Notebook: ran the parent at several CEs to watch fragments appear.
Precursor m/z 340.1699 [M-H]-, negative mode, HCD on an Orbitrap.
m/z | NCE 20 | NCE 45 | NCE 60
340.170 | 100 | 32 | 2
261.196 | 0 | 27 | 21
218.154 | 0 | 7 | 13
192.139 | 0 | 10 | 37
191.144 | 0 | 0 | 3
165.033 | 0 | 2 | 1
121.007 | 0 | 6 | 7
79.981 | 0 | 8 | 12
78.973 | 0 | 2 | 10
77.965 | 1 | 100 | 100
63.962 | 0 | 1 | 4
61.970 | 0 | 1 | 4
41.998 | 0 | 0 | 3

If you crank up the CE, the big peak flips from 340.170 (C16H26N3O3S-) to 77.965 (NO2S-).
Identify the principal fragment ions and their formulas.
261.196 C16H25N2O-; 218.154 C14H20NO-; 192.139 C12H18NO-; 79.981 H2NO2S-; 77.965 NO2S-
Formula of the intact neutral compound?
C16H27N3O3S
Connectivity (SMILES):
CC12CC3CC(C1)CC(C(=O)N1CCN(S(N)(=O)=O)CC1)(C3)C2
